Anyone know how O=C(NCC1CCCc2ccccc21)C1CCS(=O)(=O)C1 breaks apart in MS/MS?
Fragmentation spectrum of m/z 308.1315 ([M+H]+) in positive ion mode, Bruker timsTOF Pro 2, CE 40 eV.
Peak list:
m=91.0546 h=18 <C7H7+>
m=103.0549 h=3 <C8H7+>
m=105.0701 h=11 <C8H9+>
m=115.0550 h=4 <C9H7+>
m=116.0620 h=3 <C9H8+>
m=117.0704 h=42 <C9H9+>
m=128.0628 h=2 <C10H8+>
m=129.0009 h=4 <C5H5O2S+>
m=129.0705 h=3 <C10H9+>
m=130.0783 h=12 <C10H10+>
m=143.0858 h=9 <C11H11+>
m=145.1018 h=100 <C11H13+>
